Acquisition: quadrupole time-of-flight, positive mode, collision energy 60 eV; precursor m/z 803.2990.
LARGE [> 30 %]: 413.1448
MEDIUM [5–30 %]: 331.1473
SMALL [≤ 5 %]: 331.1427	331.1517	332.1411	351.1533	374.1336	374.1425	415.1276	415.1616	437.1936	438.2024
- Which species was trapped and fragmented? [2M+Na]+
- Neutral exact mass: 390.1555
- Formula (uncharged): C21H21F3N2O2
- What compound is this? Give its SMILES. C(F)(F)(F)c1cccc(C2(C(=O)Nc3cccc(C(N)=O)c3)CCCCC2)c1
